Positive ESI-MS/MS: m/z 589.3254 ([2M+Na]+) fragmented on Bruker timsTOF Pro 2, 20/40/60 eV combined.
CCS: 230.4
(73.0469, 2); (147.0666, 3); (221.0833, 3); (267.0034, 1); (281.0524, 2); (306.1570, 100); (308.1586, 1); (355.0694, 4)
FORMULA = C17H21N3O
PRECURSOR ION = C34H42N6NaO2+
